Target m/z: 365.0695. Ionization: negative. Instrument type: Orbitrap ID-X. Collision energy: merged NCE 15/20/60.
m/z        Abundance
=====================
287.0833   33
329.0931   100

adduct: [M+Cl]-
neutral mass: 330.1004
formula: C20H14N2O3
neutral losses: ClH (hydrogen chloride) to 329.0931
smiles: CC(=O)Nc1ccc2c(c1)C(=O)N(c1ccc3ccccc3c1)C2=O
